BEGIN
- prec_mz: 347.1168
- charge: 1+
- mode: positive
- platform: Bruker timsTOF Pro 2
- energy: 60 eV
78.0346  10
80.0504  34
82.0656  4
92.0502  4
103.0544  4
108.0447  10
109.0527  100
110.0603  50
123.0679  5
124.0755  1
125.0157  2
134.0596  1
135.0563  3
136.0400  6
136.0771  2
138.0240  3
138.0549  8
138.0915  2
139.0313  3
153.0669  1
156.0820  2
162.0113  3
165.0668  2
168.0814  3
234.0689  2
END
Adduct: [M+H]+
Formula: C18H19ClN2O3
Groups: amide, benzene ring, pyridine, morpholine, aryl chloride
Smiles: CC1COC(c2cccc(Cl)c2)CN1C(=O)c1ccn(C)c(=O)c1
